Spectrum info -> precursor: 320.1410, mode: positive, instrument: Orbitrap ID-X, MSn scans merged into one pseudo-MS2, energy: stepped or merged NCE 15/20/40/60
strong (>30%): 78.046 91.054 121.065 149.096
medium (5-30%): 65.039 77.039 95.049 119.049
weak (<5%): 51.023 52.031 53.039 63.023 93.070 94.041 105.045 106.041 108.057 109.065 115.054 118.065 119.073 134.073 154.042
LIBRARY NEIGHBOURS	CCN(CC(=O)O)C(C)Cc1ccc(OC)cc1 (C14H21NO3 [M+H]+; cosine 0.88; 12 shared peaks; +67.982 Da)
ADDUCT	[M+H]+
NEUTRAL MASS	319.1339
FORMULA	C18H22ClNO2
FRAGMENTS	149.096 C10H13O+, 121.065 C8H9O+, 91.054 C7H7+
SMILES	CCC(NCC(O)c1ccc(Cl)cc1)c1ccc(OC)cc1
